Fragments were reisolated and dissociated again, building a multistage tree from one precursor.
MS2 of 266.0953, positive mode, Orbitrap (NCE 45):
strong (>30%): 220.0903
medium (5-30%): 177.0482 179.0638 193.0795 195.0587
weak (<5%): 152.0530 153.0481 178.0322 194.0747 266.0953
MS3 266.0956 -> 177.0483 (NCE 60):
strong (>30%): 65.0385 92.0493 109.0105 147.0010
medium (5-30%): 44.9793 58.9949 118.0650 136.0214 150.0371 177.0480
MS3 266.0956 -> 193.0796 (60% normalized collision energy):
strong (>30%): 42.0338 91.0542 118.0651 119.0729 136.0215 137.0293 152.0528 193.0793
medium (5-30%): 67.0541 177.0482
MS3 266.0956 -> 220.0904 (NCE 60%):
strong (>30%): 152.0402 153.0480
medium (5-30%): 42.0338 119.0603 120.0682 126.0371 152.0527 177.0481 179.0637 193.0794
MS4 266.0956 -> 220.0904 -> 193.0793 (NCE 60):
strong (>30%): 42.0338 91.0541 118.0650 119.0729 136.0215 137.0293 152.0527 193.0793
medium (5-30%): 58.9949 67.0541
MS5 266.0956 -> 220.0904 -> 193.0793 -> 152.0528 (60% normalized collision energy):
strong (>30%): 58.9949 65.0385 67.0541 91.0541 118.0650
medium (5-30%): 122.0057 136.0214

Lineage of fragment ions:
C12H16N3O2S+ -(C3H7NO2)-> C9H9N2S+
C12H16N3O2S+ -(CH2O2)-> C11H14N3S+ -(CHN)-> C10H13N2S+ -(C2H3N)-> C8H10NS+
{"adduct": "[M+H]+", "formula": "C12H15N3O2S", "smiles": "C(=O)(O)C(C)Nc1nc(C)nc2sc(C)c(C)c12"}
